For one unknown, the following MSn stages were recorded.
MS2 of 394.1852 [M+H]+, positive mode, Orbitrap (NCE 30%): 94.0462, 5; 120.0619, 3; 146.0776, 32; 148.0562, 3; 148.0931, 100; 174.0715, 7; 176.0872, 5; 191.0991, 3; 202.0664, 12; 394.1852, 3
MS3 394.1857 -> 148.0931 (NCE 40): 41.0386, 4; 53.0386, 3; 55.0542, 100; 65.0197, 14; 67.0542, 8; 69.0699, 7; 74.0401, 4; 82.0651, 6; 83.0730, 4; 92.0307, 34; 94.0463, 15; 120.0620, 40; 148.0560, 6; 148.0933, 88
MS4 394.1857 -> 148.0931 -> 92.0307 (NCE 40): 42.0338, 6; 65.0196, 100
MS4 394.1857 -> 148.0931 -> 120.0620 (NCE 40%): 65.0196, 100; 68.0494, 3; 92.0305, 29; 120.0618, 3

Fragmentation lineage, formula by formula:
C19H23F3N5O+ -(C12H11FN4O)-> C7H12F2N+ -(C4H8)-> C3H4F2N+
C19H23F3N5O+ -(C12H11FN4O)-> C7H12F2N+ -(C2H4)-> C5H8F2N+
Chemical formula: C19H22F3N5O. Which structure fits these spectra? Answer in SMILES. O=C(NC1CCN(CC(F)F)CC1)c1nnn(-c2ccc(F)cc2)c1C1CC1.
